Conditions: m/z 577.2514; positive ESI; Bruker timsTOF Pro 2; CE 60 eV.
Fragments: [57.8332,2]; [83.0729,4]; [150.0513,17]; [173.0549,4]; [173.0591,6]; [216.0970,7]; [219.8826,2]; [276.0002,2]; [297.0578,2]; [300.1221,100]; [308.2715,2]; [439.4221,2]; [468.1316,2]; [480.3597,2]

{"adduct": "[2M+Na]+", "neutral_mass": "277.1314", "formula": "C15H19NO4", "fragments": "173.0591 C11H9O2+; 150.0513 C6H9NNaO2+; 83.0729 C5H9N+", "rdbe": "7", "groups": "carboxylic acid; amide; benzene ring; morpholine", "smiles": "CC(C(=O)N1CCOCC1CC(=O)O)c1ccccc1"}
